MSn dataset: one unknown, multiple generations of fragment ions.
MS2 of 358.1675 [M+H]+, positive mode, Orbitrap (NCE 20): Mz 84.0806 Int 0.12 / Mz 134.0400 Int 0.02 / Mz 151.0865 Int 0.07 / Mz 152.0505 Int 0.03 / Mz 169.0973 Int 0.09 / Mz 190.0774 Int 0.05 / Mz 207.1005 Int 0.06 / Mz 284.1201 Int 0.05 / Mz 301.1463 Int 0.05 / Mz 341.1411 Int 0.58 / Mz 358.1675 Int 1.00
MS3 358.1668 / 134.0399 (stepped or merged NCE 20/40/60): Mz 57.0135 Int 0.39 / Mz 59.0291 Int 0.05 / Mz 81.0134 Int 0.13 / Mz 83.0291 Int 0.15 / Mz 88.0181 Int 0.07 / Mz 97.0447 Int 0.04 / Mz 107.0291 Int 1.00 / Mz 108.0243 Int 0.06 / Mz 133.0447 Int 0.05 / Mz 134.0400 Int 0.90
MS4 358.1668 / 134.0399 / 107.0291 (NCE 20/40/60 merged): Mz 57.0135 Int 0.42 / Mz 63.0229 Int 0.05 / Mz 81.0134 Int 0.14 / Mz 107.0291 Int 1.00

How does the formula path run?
C18H21FN5O2+, minus C10H16N4O2 gives C8H5FN+, minus CHN gives C7H4F+
1. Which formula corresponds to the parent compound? C18H20FN5O2
2. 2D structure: Cn1c(=O)cc(N2CCCC(N)C2)n(Cc2cc(F)ccc2C#N)c1=O
3. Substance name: Trelagliptin
